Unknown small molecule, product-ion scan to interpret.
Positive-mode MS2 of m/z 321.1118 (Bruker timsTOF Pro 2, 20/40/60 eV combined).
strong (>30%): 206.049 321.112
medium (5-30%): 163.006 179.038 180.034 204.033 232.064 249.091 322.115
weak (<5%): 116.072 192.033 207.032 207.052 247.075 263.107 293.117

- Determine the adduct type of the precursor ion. [M+H]+
- Observed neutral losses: CO (carbon monoxide) to 293.117
- Anyone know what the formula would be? C15H17ClN4O2
- What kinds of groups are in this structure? amide; methoxy; aniline nitrogen; pyridine; piperazine; aryl chloride
- SMILES: C1CN(C(=O)COC)CCN1c1ccc2cc(Cl)cnc2n1
